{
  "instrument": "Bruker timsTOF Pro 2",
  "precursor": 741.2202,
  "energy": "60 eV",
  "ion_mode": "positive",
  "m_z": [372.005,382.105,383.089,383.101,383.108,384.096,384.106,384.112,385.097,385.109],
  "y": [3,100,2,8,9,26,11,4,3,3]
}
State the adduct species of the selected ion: [2M+Na]+. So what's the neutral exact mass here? 359.1149. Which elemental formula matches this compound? C17H18ClN5O2.
